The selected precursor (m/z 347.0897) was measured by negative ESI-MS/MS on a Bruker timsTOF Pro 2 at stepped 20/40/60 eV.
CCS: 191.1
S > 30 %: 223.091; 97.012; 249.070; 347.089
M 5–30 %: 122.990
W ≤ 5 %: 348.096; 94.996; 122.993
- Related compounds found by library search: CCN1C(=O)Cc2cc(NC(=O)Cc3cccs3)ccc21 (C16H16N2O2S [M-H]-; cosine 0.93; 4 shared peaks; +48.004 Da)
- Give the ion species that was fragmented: [M-H]-
- Give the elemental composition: C17H20N2O2S2
- Composition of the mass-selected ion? C17H19N2O2S2-
- Major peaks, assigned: 249.070 C12H13N2O2S-; 223.091 C11H15N2OS-; 122.990 C6H3OS-; 97.012 C5H5S-
- RDB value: 9
- Deduced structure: Cc1ccc(C(=O)NC2CCN(C(=O)Cc3cccs3)CC2)s1
